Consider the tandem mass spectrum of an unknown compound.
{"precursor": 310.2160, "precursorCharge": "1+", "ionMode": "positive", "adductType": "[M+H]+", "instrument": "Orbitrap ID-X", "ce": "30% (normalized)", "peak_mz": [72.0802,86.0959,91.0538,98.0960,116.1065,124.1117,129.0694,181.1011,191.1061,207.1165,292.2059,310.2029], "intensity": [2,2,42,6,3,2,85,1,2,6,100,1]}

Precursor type [M+H]+; M(neutral) = 310.2160 - 1.0073 = 309.2087 Da.
Of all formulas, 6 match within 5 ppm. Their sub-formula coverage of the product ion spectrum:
C11H25F2N7O -0.5 ppm, 83%
C21H27NO -1.7 ppm, 99%
C14H24FN7 +3.2 ppm, 58%
The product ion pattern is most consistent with C21H27NO (mass error -1.7 ppm, RDBE 9).
Interpreting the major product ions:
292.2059 C21H26N+, loss of water (H2O)
207.1165 C16H15+, loss of C5H13NO
129.0694 C10H9+, loss of C11H19NO
98.0960 C6H12N+, loss of C15H16O
91.0538 C7H7+, loss of C14H21NO
Here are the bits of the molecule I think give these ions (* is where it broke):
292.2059 *C(CCCN1CCCCC1)(c1ccccc1)c1ccccc1
207.1165 *CCCC(*)(c1ccccc1)c1ccccc1
98.0960 *CN1CCCCC1
Any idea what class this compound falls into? Diphenylmethanes
Top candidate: Diphenidol, C21H27NO, SMILES OC(CCCN1CCCCC1)(c1ccccc1)c1ccccc1
